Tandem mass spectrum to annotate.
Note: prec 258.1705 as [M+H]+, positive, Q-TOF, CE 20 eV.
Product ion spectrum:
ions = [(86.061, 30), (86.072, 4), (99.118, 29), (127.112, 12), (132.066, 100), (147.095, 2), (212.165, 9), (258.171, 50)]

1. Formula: C13H23NO4
2. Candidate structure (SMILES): CCCC(CCC)C(=O)N1CCOC(C(=O)O)C1
